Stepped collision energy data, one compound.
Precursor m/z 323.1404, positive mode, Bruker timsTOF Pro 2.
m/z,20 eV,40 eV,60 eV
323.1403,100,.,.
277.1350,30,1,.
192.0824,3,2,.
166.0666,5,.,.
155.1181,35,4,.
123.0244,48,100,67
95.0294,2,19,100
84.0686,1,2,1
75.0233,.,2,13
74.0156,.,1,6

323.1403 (C16H20FN2O4+) dominates at low energy and 95.0294 (C6H4F+) at high energy.
Which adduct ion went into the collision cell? [M+H]+
Major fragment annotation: 277.1350 C15H18FN2O2+, 155.1181 C8H15N2O+, 123.0244 C7H4FO+, 95.0294 C6H4F+, 75.0233 C6H3+
Deduce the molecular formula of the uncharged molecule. C16H19FN2O4
Which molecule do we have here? 3-[4-(4-fluorobenzoyl)piperazin-1-yl]oxolane-3-carboxylic acid
Structure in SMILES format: O=C(c1ccc(F)cc1)N1CCN(C2(C(=O)O)CCOC2)CC1
